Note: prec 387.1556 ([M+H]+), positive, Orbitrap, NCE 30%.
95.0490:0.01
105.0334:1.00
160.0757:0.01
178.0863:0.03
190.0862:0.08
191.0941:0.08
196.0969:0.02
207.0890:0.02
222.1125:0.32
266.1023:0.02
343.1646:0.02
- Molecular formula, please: C20H22N2O6
- Can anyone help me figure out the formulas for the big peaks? 222.1125 C12H16NO3+, 191.0941 C11H13NO2+, 190.0862 C11H12NO2+, 105.0334 C7H5O+
- Diagnostic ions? 105.0334 = benzoyl
- Compute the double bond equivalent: 11
- What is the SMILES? COc1cc(N2CC(CNC(=O)c3ccccc3)OC2=O)cc(OC)c1OC
